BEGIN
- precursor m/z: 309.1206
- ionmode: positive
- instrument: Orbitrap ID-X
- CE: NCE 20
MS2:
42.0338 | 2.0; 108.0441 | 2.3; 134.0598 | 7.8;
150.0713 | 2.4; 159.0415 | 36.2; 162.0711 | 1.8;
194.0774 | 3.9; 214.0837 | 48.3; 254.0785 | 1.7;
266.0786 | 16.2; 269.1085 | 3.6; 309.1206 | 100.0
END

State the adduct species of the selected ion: [M+H]+. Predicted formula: C16H15F3N2O. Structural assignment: FC(F)(F)c1ccccc1CN1CC(Oc2ccncc2)C1.
